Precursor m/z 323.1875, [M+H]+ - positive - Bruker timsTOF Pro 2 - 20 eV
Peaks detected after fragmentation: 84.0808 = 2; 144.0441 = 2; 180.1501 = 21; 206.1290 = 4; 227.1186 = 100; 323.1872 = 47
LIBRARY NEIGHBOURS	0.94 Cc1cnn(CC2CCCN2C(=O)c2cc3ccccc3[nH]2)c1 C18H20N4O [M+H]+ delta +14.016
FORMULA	C19H22N4O
SMILES	Cc1cc(C)n(CC2CCCN2C(=O)c2cc3ccccc3[nH]2)n1
NAME	2-{2-[(3,5-dimethyl-1H-pyrazol-1-yl)methyl]pyrrolidine-1-carbonyl}-1H-indole
